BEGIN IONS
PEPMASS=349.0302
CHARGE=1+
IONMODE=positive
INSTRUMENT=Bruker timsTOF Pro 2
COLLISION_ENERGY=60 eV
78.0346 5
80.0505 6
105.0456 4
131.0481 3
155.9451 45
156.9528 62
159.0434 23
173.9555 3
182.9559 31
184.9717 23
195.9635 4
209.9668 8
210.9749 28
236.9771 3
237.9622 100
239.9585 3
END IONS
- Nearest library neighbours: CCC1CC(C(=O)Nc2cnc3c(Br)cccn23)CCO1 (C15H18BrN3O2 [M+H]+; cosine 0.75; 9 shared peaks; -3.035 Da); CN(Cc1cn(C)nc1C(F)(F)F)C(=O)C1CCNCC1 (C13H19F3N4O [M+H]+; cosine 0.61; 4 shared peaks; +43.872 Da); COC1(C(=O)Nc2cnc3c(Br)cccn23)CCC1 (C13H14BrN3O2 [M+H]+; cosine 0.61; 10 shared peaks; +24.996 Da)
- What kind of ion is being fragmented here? [M+H]+
- what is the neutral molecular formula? C14H13BrN4O2
- Report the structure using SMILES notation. N#CC1(C(=O)Nc2cnc3c(Br)cccn23)CCOCC1
